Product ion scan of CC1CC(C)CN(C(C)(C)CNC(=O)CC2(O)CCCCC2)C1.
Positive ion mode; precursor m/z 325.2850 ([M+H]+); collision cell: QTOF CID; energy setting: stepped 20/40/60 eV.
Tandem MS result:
tall [over 30%]: 72.0811 [C4H10N+] / 194.1546 [C12H20NO+] / 325.2851 [C19H37N2O2+]
medium [5 to 30%]: 81.0701 [C6H9+] / 95.0861 [C7H11+] / 97.1017 [C7H13+] / 114.0921 [C6H12NO+] / 114.1283 [C7H16N+] / 212.1649 [C12H22NO2+]
short [up to 5%]: 79.0545 [C6H7+] / 152.1444 [C10H18N+]
CCS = 184.2
